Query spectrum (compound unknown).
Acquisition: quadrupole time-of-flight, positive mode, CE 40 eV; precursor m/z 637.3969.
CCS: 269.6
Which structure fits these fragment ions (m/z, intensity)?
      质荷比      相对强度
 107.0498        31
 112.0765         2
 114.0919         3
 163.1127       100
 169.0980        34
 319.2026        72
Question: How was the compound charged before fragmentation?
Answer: [2M+H]+
Question: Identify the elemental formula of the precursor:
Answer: C36H53N4O6+
Question: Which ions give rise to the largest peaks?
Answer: 319.2026 C18H27N2O3+; 169.0980 C8H13N2O2+; 163.1127 C11H15O+
Question: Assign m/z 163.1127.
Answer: C11H15O+
Question: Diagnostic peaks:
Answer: 107.0498 = hydroxybenzyl
Question: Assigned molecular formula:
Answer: C18H26N2O3
Question: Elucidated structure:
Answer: CC(C)COc1ccc(CNC(=O)NC2CC3CCC2O3)cc1
